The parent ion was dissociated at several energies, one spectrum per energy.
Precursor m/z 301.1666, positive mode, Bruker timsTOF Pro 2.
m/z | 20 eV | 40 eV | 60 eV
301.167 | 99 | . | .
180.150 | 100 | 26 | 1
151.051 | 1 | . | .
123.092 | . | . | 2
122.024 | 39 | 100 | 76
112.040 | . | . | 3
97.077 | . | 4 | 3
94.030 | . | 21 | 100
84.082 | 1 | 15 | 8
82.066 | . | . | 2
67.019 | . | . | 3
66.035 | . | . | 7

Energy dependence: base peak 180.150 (C10H18N3+) at low CE -> 94.030 (C5H4NO+) at high CE.
Question: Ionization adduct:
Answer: [M+H]+
Question: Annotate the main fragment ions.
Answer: 180.150 C10H18N3+; 122.024 C6H4NO2+; 94.030 C5H4NO+; 84.082 C5H10N+
Question: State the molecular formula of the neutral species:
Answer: C16H20N4O2
Question: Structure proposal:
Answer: CCn1cc(C2CCN(C(=O)c3cccnc3O)CC2)cn1
